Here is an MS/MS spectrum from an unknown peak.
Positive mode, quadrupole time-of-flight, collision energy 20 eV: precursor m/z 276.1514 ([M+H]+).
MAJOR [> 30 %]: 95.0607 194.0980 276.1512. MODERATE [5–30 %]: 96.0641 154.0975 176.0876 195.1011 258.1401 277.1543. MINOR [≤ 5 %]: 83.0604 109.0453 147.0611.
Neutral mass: 275.1434. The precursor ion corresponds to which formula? C15H19FN3O+. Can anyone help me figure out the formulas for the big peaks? 258.1401 C15H17FN3+, 194.0980 C11H13FNO+, 176.0876 C11H11FN+, 154.0975 C7H12N3O+, 109.0453 C7H6F+, 95.0607 C5H7N2+, 83.0604 C4H7N2+. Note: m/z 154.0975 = C7H12N3O+. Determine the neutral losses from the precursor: H2O (water) to 258.1401. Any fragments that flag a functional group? 109.0453 = fluorobenzyl. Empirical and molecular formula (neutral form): C15H18FN3O. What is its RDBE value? 8. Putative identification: 5-(4-fluorophenyl)-1-[(1-methyl-1H-imidazol-2-yl)methyl]pyrrolidin-3-ol. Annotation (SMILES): Cn1ccnc1CN1CC(O)CC1c1ccc(F)cc1.
